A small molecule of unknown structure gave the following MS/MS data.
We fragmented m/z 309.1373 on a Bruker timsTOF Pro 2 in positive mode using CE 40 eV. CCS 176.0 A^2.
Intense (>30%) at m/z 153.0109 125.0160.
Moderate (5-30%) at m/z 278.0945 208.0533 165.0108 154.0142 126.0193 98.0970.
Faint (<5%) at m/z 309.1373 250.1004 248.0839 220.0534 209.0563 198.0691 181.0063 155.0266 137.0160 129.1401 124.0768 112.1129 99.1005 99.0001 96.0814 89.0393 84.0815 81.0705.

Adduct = [M+H]+
Formula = C16H21ClN2O2
Smiles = CNCC1CCCN(C(=O)C2Cc3cc(Cl)ccc3O2)C1
